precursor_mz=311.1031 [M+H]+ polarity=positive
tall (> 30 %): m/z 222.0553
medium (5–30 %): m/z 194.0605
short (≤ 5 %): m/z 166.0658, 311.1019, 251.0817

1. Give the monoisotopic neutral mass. 310.0954
2. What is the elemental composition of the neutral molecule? C17H14N2O4
3. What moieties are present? ester, amide, methoxy, benzene ring
4. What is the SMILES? COC(=O)CNC(=O)c1ccc2noc(-c3ccccc3)c2c1
5. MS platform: Bruker timsTOF Pro 2
6. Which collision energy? 20 eV
7. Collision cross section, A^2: 175.3
